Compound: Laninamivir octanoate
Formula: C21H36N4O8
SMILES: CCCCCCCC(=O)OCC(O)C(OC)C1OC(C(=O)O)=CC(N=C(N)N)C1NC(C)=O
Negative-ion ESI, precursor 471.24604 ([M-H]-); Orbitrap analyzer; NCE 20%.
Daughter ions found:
strong (>30%): 327.13184 235.08434 143.10794
medium (5-30%): 345.14282
